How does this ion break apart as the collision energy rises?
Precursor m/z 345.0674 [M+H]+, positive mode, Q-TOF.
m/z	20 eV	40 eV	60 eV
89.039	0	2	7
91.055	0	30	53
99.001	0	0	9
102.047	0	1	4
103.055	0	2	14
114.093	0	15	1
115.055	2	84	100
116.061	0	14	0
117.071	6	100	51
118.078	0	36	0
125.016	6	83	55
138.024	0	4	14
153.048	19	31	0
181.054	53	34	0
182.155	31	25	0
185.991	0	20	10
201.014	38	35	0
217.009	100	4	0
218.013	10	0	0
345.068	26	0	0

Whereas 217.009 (C9H10ClO2S+) is the most intense fragment under gentle conditions, 115.055 (C9H7+) prevails under harsh ones.
- Write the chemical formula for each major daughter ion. 217.009 C9H10ClO2S+; 201.014 C9H10ClOS+; 185.991 C8H7ClOS+; 117.071 C9H9+; 115.055 C9H7+; 103.055 C8H7+; 91.055 C7H7+
- Write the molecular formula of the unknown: C14H17ClN2O4S
- Structural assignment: CC(C)c1ccc(Cl)c(S(=O)(=O)NC2CC(=O)N(C)C2=O)c1
